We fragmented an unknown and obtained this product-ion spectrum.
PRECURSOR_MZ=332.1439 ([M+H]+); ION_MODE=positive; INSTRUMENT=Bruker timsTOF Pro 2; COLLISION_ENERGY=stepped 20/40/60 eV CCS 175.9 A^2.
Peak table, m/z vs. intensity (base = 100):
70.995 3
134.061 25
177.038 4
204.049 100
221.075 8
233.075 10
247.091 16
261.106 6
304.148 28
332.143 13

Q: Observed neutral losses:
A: CO (carbon monoxide) to 304.148
Q: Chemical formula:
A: C17H21N3O2S
Q: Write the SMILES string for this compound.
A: COc1ccc(-c2nc(CN3CCCNC(=O)C3C)cs2)cc1
